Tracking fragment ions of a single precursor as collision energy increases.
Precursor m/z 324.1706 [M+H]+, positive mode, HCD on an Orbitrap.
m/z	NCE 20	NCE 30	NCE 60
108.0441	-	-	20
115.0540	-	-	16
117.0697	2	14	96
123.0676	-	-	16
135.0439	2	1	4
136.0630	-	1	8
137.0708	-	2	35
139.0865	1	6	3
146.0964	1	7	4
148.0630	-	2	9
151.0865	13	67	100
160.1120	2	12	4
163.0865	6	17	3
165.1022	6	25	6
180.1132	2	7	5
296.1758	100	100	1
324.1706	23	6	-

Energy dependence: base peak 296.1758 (C18H22N3O+) at low CE -> 151.0865 (C8H11N2O+) at high CE.
Key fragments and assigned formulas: 296.1758 C18H22N3O+; 165.1022 C9H13N2O+; 163.0865 C9H11N2O+; 160.1120 C11H14N+; 151.0865 C8H11N2O+; 137.0708 C7H9N2O+; 123.0676 C7H9NO+; 117.0697 C9H9+
From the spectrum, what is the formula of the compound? C19H21N3O2
Any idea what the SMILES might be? C1CN(C2Cc3ccccc3C2)CC(=O)N1c1ccnc(OC)c1
